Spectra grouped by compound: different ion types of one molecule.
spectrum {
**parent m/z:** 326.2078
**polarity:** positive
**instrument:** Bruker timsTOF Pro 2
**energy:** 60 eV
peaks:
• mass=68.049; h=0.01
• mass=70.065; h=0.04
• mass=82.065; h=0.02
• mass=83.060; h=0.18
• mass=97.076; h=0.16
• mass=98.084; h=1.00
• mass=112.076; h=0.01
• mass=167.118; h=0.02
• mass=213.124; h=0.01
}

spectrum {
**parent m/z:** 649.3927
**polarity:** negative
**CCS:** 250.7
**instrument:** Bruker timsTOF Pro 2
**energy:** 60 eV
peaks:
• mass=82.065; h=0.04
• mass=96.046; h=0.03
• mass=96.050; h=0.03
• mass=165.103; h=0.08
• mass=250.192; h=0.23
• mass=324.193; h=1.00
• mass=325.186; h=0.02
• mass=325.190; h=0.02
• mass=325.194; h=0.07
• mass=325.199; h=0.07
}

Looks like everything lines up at 325.2005 from 326.2078 as [M+H]+; 325.2000 from 649.3927 as [2M-H]- neutral.
formula: C16H27N3O4
fragments: from the [M+H]+ precursor, 98.084 C5H10N2+; 97.076 C5H9N2+; 83.060 C4H7N2+; 70.065 C4H8N+
smiles: O=C(CN1CCN(C2(C(=O)O)CCOC2)CC1)N1CCCCC1
